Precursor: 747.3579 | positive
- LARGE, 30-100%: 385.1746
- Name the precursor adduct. [2M+Na]+
- Proposed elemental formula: C19H26N2O5
- Major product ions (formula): 385.1746 C19H26N2NaO5+
- MS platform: Bruker timsTOF Pro 2
- Collision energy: 40 eV
- CCS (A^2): 269.4
